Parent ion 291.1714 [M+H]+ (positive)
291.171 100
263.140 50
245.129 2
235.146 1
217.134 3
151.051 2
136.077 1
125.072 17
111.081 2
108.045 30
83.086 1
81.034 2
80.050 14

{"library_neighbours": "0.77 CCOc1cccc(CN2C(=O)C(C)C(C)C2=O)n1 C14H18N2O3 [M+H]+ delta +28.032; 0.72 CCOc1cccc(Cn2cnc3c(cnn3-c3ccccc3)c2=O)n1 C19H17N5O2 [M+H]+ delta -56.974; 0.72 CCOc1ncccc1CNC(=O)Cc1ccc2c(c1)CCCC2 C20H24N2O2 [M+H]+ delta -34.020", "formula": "C16H22N2O3", "fragments": "263.140 C14H19N2O3+, 217.134 C13H17N2O+, 108.045 C6H6NO+, 80.050 C5H6N+", "name": "1-[(6-ethoxypyridin-2-yl)methyl]-3,3-diethylpyrrolidine-2,5-dione", "smiles": "c1ccc(OCC)nc1CN1C(=O)CC(CC)(CC)C1=O", "instrument": "Bruker timsTOF Pro 2", "collision_energy": "20/40/60 eV combined", "ccs": "165.8"}
